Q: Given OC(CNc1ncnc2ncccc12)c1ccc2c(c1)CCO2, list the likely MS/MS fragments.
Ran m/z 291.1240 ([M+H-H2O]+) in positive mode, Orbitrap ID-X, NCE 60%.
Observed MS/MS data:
**high (over 30%)** 91.054, 115.054, 117.069, 120.055, 133.064, 145.064, 247.086, 264.113
**mid (5 to 30%)** 147.066, 222.091, 237.102, 262.097
